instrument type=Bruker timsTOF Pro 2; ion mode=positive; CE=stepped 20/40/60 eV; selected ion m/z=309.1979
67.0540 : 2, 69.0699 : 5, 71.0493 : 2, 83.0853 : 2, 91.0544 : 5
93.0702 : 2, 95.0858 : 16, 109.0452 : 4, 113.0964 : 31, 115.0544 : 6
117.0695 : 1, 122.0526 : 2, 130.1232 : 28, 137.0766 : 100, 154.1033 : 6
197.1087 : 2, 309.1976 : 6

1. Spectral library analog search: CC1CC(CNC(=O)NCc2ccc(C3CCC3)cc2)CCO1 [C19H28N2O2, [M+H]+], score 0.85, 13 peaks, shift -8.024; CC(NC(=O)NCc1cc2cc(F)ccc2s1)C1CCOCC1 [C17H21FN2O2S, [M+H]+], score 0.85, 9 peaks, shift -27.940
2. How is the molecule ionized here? [M+H]+
3. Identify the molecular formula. C17H25FN2O2
4. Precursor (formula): C17H26FN2O2+
5. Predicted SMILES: c1(F)c(C)cc(CNC(=O)NC(C)C2CCOCC2)cc1C
6. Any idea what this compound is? 3-[(4-fluoro-3,5-dimethylphenyl)methyl]-1-[1-(oxan-4-yl)ethyl]urea
